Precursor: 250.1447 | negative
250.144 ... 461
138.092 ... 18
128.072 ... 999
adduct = [M-H]-
formula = C14H21NO3
smiles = O=C(CC1=CCCCC1)NC1CCCC1C(=O)O
instrument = Bruker timsTOF Pro 2
collision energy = 20/40/60 eV combined
ccs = 172.2
